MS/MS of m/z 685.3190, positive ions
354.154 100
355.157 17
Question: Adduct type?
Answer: [2M+Na]+
Question: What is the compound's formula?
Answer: C16H21N5O3
Question: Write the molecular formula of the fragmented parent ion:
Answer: C32H42N10NaO6+
Question: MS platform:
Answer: Bruker timsTOF Pro 2
Question: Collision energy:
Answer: 40 eV
Question: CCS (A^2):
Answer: 240.5
